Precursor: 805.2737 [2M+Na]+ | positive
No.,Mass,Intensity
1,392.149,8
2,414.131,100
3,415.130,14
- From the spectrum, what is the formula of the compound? C19H17F4N5
- Assign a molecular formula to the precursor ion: C38H34F8N10Na+
- Fragment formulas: 414.131 C19H17F4N5Na+
- MS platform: Bruker timsTOF Pro 2
- Which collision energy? 20 eV
- CCS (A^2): 258.1
